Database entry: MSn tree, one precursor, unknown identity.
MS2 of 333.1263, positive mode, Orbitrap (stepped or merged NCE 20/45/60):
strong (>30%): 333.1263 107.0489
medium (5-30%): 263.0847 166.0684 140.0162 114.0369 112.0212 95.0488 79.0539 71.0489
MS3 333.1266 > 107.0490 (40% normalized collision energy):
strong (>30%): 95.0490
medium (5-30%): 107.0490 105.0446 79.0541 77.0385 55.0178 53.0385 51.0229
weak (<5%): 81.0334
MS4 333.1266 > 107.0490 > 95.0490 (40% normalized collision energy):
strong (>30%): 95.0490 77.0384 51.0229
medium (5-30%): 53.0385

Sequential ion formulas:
C17H21N2O3S+ -(C10H14N2O2S)-> C7H7O+ -(C)-> C6H7O+
ADDUCT	[M+H]+
FORMULA	C17H20N2O3S
SMILES	Cc1nc(C2CCCOC2)sc1C(=O)NCc1cccc(O)c1
